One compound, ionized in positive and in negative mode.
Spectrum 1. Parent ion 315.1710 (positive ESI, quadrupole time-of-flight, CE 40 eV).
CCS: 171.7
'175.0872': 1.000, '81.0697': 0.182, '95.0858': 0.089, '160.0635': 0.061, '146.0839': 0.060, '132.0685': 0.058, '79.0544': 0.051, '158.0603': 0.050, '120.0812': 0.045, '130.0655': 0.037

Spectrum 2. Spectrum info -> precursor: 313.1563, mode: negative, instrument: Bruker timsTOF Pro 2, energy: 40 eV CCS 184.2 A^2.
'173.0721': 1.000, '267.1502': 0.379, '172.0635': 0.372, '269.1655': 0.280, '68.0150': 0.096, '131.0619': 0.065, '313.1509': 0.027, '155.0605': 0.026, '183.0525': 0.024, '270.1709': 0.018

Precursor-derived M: 314.1637 from 315.1710 as [M+H]+, 314.1636 from 313.1563 as [M-H]-.
FORMULA	C18H22N2O3
FRAGMENTS	from the [M-H]- precursor, 269.1655 C17H21N2O-, 267.1502 C17H19N2O-, 173.0721 C10H9N2O-, 172.0635 C10H8N2O-, 68.0150 C3H2NO-
NAME	2-(4-{[2-methyl-5-(1,3-oxazol-2-yl)phenyl]amino}cyclohexyl)acetic acid
SMILES	Cc1ccc(-c2ncco2)cc1NC1CCC(CC(=O)O)CC1
